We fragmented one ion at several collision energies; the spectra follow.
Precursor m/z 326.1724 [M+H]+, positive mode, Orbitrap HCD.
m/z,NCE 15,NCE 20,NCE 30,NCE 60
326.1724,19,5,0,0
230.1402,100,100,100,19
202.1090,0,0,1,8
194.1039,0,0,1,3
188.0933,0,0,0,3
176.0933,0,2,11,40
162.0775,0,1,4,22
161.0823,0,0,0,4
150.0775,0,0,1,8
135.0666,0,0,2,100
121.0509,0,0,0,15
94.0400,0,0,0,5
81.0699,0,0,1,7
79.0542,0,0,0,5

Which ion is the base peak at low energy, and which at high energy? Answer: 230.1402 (C12H16N5+) and 135.0666 (C6H7N4+), respectively.
- Fragmentation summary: 230.1402 C12H16N5+, 176.0933 C8H10N5+, 162.0775 C7H8N5+, 135.0666 C6H7N4+, 121.0509 C5H5N4+
- Formula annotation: C16H19N7O
- Structure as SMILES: Cc1nnc2c(N3CCCC(COc4ncccn4)C3)nccn12
